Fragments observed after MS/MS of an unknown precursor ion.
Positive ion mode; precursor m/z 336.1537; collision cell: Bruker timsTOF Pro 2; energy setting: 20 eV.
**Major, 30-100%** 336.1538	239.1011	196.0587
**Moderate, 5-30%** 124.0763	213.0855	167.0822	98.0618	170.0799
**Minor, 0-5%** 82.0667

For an [M+H]+ ion, the uncharged species has mass 336.1537 - 1.0073 = 335.1464 Da.
formula_candidates=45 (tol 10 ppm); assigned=C14H20F3N3O3; error=+2.2 ppm; rdbe=5
Here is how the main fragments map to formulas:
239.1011 C9H14F3N2O2+, loss of C5H7NO
213.0855 C7H12F3N2O2+, loss of C7H9NO
196.0587 C7H9F3NO2+, loss of C7H12N2O
170.0799 C6H11F3NO+, loss of C8H10N2O2
98.0618 C5H8NO+, loss of C9H13F3N2O2
Fragment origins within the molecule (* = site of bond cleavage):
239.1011 *C(C)NC(=O)N1CCC(O)(C(F)(F)F)CC1
213.0855 *NC(=O)N1CCC(O)(C(F)(F)F)CC1
196.0587 *C(=O)N1CCC(O)(C(F)(F)F)CC1
170.0799 *N1CCC(O)(C(F)(F)F)CC1
Identified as N-[1-(3,5-dimethyl-1,2-oxazol-4-yl)ethyl]-4-hydroxy-4-(trifluoromethyl)piperidine-1-carboxamide (C14H20F3N3O3); SMILES: Cc1noc(C)c1C(C)NC(=O)N1CCC(O)(C(F)(F)F)CC1
